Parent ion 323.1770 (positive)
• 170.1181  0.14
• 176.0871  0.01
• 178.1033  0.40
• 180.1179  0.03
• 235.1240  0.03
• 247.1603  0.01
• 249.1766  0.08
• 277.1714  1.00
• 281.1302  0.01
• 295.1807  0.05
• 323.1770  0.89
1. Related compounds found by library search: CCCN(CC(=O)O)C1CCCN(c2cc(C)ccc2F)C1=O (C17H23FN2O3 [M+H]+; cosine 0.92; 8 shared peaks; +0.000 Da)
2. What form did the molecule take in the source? [M+H]+
3. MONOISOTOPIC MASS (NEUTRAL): 322.1693
4. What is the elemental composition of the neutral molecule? C17H23FN2O3
5. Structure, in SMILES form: CCCN(CC(=O)O)C1CCCN(c2ccc(F)cc2C)C1=O
6. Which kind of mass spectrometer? Bruker timsTOF Pro 2
7. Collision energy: 20 eV
8. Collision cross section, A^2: 175.7
